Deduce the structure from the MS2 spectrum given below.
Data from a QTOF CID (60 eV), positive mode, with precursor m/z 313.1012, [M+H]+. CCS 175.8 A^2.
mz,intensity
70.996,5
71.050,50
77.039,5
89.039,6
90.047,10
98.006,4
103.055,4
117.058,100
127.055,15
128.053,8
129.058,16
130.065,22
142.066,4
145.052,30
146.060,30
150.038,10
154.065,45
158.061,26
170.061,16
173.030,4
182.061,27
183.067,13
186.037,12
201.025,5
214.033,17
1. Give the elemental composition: C17H16N2O2S
2. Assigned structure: C1CCOC1c1nc(COc2cccc3ncccc23)cs1
